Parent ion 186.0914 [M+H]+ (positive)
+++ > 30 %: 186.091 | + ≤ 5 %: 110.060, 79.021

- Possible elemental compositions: C12H11NO (+0.3 ppm), C4H13ClFN5 (-1.2 ppm)
- Which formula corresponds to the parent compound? C12H11NO
- Chemotaxonomic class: Pyridines and derivatives / Hydropyridines
- Putative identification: Pirfenidone
- Structure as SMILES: c1c(C)ccc(=O)n1-c1ccccc1
- Instrument: Orbitrap ID-X
- Which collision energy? 20% (normalized)
